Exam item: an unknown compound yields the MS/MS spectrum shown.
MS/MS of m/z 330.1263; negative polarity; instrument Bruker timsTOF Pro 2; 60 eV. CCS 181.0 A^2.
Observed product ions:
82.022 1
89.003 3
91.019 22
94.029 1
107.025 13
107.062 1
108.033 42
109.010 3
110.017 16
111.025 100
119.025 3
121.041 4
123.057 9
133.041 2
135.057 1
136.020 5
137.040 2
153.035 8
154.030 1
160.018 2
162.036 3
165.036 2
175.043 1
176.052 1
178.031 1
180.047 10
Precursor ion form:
[M-H]-
Which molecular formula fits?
C17H18FN3O3
Tentative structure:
COc1ccnc(N2CCN(C(=O)c3ccc(F)cc3O)CC2)c1
Record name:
5-fluoro-2-[4-(4-methoxypyridin-2-yl)piperazine-1-carbonyl]phenol
